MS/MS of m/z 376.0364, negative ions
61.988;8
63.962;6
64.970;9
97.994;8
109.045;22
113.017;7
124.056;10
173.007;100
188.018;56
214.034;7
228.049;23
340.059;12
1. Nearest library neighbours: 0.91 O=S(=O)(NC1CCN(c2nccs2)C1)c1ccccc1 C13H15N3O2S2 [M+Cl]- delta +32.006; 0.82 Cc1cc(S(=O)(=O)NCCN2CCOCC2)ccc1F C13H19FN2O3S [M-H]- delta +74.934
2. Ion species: [M+Cl]-
3. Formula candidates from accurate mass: C14H16FN3O2S2 (+0.6 ppm), C15H16ClNO6 (+1.1 ppm), C9H17ClFN7S2 (+3.1 ppm), C13H12FN3O7 (+3.1 ppm), C10H17Cl2F4N3O (-4.3 ppm); 52 CHNOPSFCl formulas within 5 ppm
4. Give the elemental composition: C14H16FN3O2S2
5. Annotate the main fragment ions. 340.059 C14H15FN3O2S2-; 109.045 C7H6F-; 64.970 HO2S-
6. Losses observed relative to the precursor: ClH (hydrogen chloride) to 340.059
7. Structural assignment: Cc1cc(S(=O)(=O)NC2CCN(c3nccs3)C2)ccc1F
8. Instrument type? Orbitrap ID-X
9. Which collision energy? NCE 60
